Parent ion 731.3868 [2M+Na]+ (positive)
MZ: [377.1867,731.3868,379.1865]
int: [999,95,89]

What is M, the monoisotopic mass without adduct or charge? 354.1977
What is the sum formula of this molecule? C18H30N2O3S
Give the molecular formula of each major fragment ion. 377.1867 C18H30N2NaO3S+
MS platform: Bruker timsTOF Pro 2
CE: 20 eV
CCS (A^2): 260.2
